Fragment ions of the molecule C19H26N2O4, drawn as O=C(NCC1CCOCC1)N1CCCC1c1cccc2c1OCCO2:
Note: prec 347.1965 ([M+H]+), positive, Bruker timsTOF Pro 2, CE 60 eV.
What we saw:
* 115.0550 | 50 <C9H7+>
* 117.0704 | 65 <C9H9+>
* 118.0417 | 42 <C8H6O+>
* 135.0450 | 34 <C8H7O2+>
* 149.0604 | 100 <C9H9O2+>
* 163.0395 | 82
* 174.0683 | 97 <C11H10O2+>
* 189.0919 | 60 <C12H13O2+>
CCS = 183.2
